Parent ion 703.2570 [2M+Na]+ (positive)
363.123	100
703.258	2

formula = C18H17FN4O2
instrument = Bruker timsTOF Pro 2
collision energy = 20 eV
ccs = 252.0
